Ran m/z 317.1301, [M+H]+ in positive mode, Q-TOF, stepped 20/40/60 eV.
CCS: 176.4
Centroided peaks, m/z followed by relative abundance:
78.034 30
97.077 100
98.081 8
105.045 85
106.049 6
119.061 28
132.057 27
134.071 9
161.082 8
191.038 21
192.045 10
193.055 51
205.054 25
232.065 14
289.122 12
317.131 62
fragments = 205.054 C9H9N4S+; 193.055 C8H9N4S+; 191.038 C8H7N4S+; 161.082 C8H9N4+; 78.034 C5H4N+
formula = C13H16N8S
smiles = n1(C)c(SCc2nnnn2CCC)nnc1-c1cccnc1
